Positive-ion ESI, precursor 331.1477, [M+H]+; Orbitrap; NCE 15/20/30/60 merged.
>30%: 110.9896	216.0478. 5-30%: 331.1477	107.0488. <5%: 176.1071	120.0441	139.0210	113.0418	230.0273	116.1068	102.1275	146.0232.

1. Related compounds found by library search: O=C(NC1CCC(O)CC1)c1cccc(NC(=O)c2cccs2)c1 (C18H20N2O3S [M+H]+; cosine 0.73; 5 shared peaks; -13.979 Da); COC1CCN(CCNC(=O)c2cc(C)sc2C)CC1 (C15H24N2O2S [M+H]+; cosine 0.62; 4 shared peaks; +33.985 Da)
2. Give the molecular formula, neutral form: C18H22N2O2S
3. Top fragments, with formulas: 216.0478 C12H10NOS+, 110.9896 C5H3OS+
4. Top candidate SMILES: CC1CN(Cc2ccc(NC(=O)c3cccs3)cc2)CC(C)O1
